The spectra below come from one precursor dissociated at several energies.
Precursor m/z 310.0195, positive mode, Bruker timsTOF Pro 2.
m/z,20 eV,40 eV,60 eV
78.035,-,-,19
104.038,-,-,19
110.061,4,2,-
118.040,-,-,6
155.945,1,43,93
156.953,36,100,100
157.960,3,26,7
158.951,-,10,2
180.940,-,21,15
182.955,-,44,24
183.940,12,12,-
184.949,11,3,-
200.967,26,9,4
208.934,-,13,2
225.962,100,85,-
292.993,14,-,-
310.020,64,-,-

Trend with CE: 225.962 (C7H5BrN3O+) dominant early, 156.953 (C5H4BrN+) dominant late.
ADDUCT: [M+H]+
FRAGMENTS: 292.993 C12H10BrN2O2+; 225.962 C7H5BrN3O+; 208.934 C7H2BrN2O+; 157.960 C5H5BrN+; 156.953 C5H4BrN+; 155.945 C5H3BrN+; 104.038 C6H4N2+; 78.035 C5H4N+
FORMULA: C12H12BrN3O2
SMILES: n1c(C2CCOCC2)noc1-c1cncc(Br)c1
